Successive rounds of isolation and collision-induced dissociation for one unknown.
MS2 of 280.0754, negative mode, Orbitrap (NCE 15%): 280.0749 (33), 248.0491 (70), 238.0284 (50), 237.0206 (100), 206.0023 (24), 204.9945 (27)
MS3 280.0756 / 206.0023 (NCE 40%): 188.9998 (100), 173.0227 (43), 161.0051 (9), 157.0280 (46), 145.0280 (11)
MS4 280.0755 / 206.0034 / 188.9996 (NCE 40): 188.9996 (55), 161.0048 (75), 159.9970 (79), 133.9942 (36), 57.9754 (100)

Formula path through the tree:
C12H14N3O3S-, minus C4H10O gives C8H4N3O2S-, minus HO gives C8H3N3OS-
ADDUCT	[M-H]-
FORMULA	C12H15N3O3S
CLASS	Organoheterocyclic compounds / Benzimidazoles
NAME	Ricobendazole
SMILES	CCC[S+]([O-])c1ccc2nc(NC(=O)OC)[nH]c2c1
